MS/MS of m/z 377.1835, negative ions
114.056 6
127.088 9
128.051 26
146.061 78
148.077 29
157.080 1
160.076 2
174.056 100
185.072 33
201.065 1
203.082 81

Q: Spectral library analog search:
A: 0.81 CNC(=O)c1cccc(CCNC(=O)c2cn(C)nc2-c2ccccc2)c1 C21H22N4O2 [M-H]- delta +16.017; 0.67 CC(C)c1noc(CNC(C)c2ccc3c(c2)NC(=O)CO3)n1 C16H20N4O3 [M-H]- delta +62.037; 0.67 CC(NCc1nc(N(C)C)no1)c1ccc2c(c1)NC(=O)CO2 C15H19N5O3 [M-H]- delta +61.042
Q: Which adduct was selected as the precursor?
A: [M+HCOO]-
Q: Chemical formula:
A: C17H24N4O3
Q: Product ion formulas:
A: 203.082 C11H11N2O2-; 185.072 C11H9N2O-; 174.056 C10H8NO2-; 148.077 C9H10NO-; 146.061 C9H8NO-; 128.051 C9H6N-; 127.088 C6H11N2O-
Q: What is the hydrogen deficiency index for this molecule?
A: 8
Q: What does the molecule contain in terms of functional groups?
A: amide, lactam, urea, benzene ring, piperazine
Q: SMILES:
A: CNC(=O)c1cccc(CCNC(=O)N2CC(=O)N(C)C(C)C2)c1
Q: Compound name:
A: 3,4-dimethyl-N-{2-[3-(methylcarbamoyl)phenyl]ethyl}-5-oxopiperazine-1-carboxamide
Q: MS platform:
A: Bruker timsTOF Pro 2
Q: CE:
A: 40 eV
Q: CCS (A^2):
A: 185.0
